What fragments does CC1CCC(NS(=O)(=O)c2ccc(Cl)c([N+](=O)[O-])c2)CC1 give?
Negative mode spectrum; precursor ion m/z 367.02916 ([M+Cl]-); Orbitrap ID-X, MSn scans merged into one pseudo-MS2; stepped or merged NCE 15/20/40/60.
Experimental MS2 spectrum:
faint, 0-5% at m/z 91.01886,121.01685,125.98773,142.99030,149.00356,155.98550,170.99641,180.02185,252.98408.
moderate, 5-30% at m/z 45.99322,63.96222,64.97005,190.95719,202.94461,267.09034.
intense, 30-100% at m/z 331.05245.
